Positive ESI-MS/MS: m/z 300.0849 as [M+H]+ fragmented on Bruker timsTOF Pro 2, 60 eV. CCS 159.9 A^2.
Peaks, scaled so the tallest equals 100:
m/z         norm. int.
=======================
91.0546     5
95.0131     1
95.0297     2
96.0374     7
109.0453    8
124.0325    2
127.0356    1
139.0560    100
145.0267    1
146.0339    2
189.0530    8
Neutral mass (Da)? 299.0769
Which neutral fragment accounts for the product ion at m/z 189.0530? C5H5NO2
Anyone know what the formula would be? C14H12F3NO3
Moieties: amide, methoxy, benzene ring, furan, trifluoromethyl
Structural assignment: COc1ccc(C(NC(=O)c2ccco2)C(F)(F)F)cc1
